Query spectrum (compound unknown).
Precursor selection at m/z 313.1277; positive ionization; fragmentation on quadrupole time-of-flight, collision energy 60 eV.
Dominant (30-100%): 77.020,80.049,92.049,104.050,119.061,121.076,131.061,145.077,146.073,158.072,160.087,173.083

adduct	[M+H]+
formula	C14H15F3N4O
smiles	Cn1cc(Nc2cccc(NC(=O)CCC(F)(F)F)c2)cn1
